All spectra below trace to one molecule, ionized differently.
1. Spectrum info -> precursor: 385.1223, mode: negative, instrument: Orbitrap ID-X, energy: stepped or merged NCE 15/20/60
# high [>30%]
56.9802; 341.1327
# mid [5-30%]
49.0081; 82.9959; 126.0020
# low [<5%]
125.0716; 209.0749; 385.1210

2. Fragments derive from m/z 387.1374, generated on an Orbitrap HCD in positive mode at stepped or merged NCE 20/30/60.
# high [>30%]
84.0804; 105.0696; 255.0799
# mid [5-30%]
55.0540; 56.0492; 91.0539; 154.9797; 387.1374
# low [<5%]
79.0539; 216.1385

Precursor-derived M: 386.1296 from 385.1223 as [M-H]-, 386.1301 from 387.1374 as [M+H]+.
Q: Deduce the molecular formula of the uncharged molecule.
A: C20H22N2O4S
Q: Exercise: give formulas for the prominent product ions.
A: from the [M-H]- precursor, 341.1327 C19H21N2O2S-; 209.0749 C10H13N2OS-; 126.0020 C5H4NOS-; 125.0716 C6H9N2O-; 82.9959 C4H3S-
Q: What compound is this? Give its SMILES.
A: c1cc(C(=O)NC2CCN(C(=O)CCc3ccccc3)CC2)sc1C(=O)O
